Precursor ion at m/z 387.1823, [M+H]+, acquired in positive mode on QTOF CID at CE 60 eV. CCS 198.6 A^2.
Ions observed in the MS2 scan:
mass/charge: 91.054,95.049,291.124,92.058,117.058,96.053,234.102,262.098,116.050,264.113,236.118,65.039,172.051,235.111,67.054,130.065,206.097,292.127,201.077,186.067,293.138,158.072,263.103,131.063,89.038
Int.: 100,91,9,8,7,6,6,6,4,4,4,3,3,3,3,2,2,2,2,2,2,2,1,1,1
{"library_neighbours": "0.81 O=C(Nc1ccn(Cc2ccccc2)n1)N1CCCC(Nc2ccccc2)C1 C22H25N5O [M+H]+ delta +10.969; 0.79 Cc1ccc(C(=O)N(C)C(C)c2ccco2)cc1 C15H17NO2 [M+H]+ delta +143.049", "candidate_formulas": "C12H27FN6O5S (+0.7 ppm), C23H22N4O2 (+1.9 ppm), C18H23ClN8 (+4.2 ppm), C20H23F5N2 (-8.1 ppm); 93 CHNOPSFCl formulas within 10 ppm", "formula": "C23H22N4O2", "fragments": "291.124 C17H15N4O+; 262.098 C16H12N3O+; 234.102 C15H12N3+; 95.049 C6H7O+; 91.054 C7H7+", "diagnostic_ions": "91.054 = benzyl/tropylium", "groups": "amide, benzene ring, pyridine, furan, pyrazole", "smiles": "C(c1ccc(C)o1)N(C)C(=O)c1cn(Cc2ccccc2)nc1-c1cccnc1"}
